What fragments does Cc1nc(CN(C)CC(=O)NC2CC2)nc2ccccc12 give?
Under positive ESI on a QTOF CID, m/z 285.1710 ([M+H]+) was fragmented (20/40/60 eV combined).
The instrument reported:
**large (> 30 %)** 116.0502	157.0767 [C10H9N2+]	200.1189 [C12H14N3+]	285.1714 [C16H21N4O+]
**medium (5–30 %)** 89.0390	159.0924 [C10H11N2+]
**small (≤ 5 %)** 128.0504 [C9H6N+]	130.0657	145.0769 [C9H9N2+]	171.0918 [C11H11N2+]	172.0882 [C10H10N3+]
